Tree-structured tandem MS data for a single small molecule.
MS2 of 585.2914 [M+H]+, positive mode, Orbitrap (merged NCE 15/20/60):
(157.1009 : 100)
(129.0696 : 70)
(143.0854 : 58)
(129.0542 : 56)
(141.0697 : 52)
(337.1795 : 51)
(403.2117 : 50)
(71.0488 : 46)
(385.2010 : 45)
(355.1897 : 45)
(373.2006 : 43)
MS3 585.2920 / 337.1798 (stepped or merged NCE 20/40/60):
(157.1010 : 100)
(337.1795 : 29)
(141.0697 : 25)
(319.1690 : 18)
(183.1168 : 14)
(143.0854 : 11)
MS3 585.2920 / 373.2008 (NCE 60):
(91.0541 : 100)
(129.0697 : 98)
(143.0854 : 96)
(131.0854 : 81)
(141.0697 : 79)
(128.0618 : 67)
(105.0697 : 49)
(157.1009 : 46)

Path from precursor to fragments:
C29H45O12+, minus C7H16O7 gives C22H29O5+
formula: C29H44O12
class: Steroid lactones
name: ouabain
smiles: CC1OC(OC2CC(O)C3(CO)C4C(O)CC5(C)C(C6=CC(=O)OC6)CCC5(O)C4CCC3(O)C2)C(O)C(O)C1O
main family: Apocynaceae
